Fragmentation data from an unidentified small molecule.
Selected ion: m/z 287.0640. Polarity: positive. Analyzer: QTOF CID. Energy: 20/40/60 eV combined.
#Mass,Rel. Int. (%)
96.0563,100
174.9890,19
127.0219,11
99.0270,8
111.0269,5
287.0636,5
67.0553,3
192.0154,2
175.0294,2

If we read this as [M+H]+, the neutral should be 287.0640 - 1.0073 = 286.0567 Da.
Elemental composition C10H14N4O2S2 (+3.2 ppm, RDBE 6), picked from 47 formulas within 10 ppm.
Going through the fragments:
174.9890 C6H7O2S2+, loss of C4H8N4
111.0269 C6H7S+, loss of C4H8N4O2S
99.0270 C5H7S+, loss of C5H8N4O2S
96.0563 C4H6N3+, loss of C6H9NO2S2
Portions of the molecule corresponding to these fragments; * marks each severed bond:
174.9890 *S(=O)(=O)c1cc(C)c(C)s1
111.0269 *c1cc(C)c(C)s1
96.0563 *C(C)c1nc[nH]n1
Compound: 4,5-dimethyl-N-[1-(1H-1,2,4-triazol-3-yl)ethyl]thiophene-2-sulfonamide. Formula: C10H14N4O2S2. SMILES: Cc1cc(S(=O)(=O)NC(C)c2nc[nH]n2)sc1C.
